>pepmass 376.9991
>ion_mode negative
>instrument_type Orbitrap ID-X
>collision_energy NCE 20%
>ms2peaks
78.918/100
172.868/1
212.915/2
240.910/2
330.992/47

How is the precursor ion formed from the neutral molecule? [M+HCOO]-. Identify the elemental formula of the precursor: C12H14BrN2O7-. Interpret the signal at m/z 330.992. C11H12BrN2O5-. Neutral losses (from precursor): CH2O2 (formic acid from the adduct) to 330.992. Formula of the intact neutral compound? C11H13BrN2O5. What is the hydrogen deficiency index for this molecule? 6. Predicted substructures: alcohol, pyrimidine. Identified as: Brivudine. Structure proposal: O=c1[nH]c(=O)n(C2CC(O)C(CO)O2)cc1C=CBr.
